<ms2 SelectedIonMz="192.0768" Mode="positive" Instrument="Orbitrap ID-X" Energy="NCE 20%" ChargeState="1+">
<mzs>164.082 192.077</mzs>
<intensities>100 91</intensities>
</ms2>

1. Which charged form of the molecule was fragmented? [M+H]+
2. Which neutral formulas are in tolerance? C9H9N3O2 (+0.2 ppm)
3. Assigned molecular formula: C9H9N3O2
4. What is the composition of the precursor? C9H10N3O2+
5. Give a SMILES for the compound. Cc1nn(C)c2nc(C(=O)O)ccc12
